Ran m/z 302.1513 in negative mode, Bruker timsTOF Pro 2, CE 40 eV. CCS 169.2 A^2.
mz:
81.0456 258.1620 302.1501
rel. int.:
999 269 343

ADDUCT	[M-H]-
CANDIDATE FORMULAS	C8H23ClFN7O2 (0.0 ppm), C16H21N3O3 (+0.9 ppm), C12H25F3NO2P (+3.5 ppm), C11H21F4N3O2 (+5.2 ppm), C16H24ClF2N (+6.7 ppm); 20 CHNOPSFCl formulas within 10 ppm
FORMULA	C16H21N3O3
PRECURSOR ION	C16H20N3O3-
SMILES	Cn1nccc1C(=O)NC1(C(=O)O)C2CC3CC(C2)CC1C3
